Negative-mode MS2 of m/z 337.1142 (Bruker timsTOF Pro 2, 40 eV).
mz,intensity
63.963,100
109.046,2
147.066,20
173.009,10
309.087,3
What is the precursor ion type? [M-H]-
Neutral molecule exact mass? 338.1213
Give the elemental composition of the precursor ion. C15H18FN4O2S-
Top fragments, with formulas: 173.009 C7H6FO2S-; 147.066 C7H7N4-; 63.963 O2S-
Which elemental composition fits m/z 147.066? C7H7N4-
The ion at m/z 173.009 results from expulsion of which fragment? C8H12N4
Determine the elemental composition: C15H19FN4O2S
RDBE: 8
Notes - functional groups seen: sulfonamide; benzene ring; aryl fluoride
Structural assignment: Cn1c(CNS(=O)(=O)Cc2ccc(F)cc2)nnc1C1CCC1
